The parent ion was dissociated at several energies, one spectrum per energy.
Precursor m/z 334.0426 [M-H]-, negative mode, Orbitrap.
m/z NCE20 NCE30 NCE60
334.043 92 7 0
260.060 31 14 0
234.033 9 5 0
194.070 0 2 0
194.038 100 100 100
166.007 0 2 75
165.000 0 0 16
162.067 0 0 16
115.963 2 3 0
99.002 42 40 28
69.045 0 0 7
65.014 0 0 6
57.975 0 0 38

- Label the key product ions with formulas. 194.038 C8H8N3OS-; 166.007 C6H4N3OS-; 165.000 C6H3N3OS-; 162.067 C8H8N3O-; 99.002 C3H3N2S-; 57.975 CNS-
- Formula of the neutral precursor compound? C13H13N5O2S2
- Proposed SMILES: CCn1c(SCC(=O)Nc2nccs2)nnc1-c1ccco1
